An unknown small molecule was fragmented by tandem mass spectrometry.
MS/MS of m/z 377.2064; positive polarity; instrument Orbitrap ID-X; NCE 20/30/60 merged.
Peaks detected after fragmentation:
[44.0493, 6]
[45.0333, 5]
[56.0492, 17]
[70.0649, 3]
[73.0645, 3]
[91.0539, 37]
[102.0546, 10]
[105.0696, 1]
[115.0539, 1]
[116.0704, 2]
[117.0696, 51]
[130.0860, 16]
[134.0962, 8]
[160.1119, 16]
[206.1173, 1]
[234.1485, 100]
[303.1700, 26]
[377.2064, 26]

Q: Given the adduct [M+H]+, what is the neutral mass? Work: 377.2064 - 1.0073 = 376.1991 Da.
A 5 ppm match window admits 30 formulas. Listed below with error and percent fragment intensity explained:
C14H29N6O4P +0.9 ppm, 100%
C20H28N2O5 -1.9 ppm, 100%
C13H25FN8O4 +2.2 ppm, 100%
Result: C20H28N2O5 (-1.9 ppm, RDBE 8). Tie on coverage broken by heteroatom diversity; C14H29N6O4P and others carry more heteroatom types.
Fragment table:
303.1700 C17H23N2O3+, loss of C3H6O2
234.1485 C14H20NO2+, loss of C6H9NO3
117.0696 C9H9+, loss of C11H20N2O5
91.0539 C7H7+, loss of C13H22N2O5; benzyl/tropylium
56.0492 C3H6N+, loss of C17H23NO5
Fragment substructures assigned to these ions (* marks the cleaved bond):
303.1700 *C(CCc1ccccc1)NC(C)C(=O)N1CCCC1C(=O)O
234.1485 *C(C)NC(CCc1ccccc1)C(=O)OCC
117.0696 *C(*)CCc1ccccc1
91.0539 *Cc1ccccc1
What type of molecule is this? Carboxylic acids and derivatives / Amino acids, peptides, and analogues
Compound: enalapril. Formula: C20H28N2O5. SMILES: CCOC(=O)C(CCc1ccccc1)NC(C)C(=O)N1CCCC1C(=O)O.
